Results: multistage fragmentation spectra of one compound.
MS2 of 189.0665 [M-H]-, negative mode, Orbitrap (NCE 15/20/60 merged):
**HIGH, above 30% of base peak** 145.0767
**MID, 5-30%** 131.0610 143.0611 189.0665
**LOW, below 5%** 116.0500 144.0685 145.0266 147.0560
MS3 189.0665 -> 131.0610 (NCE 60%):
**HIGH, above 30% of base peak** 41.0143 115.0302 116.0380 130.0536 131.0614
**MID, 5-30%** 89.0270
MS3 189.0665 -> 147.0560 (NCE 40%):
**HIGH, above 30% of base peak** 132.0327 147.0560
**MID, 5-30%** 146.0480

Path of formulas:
C10H9N2O2- -(C2H2O2)-> C8H7N2-
C10H9N2O2- -(C2H2O)-> C8H7N2O-
Q: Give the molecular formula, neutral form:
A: C10H10N2O2
Q: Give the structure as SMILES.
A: Cc1ccc2ncn(CC(=O)O)c2c1
